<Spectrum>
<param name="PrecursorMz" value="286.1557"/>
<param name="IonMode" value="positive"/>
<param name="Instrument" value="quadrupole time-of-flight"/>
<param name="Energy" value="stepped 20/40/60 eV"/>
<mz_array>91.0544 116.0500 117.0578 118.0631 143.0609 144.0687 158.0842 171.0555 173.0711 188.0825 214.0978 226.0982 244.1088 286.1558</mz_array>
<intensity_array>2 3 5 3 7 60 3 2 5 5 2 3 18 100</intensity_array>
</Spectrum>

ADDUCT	[M+H]+
CANDIDATE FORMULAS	C8H21ClFN7O (+1.4 ppm), C16H19N3O2 (+2.4 ppm), C10H21F2N3O4 (-5.6 ppm); 20 CHNOPSFCl formulas within 10 ppm
FORMULA	C16H19N3O2
FRAGMENTS	244.1088 C13H14N3O2+; 144.0687 C9H8N2+; 143.0609 C9H7N2+
GROUPS	amide; benzene ring; morpholine; imidazole
SMILES	c1cc(C(=O)N2C(C)COCC2C)ccc1-n1ccnc1
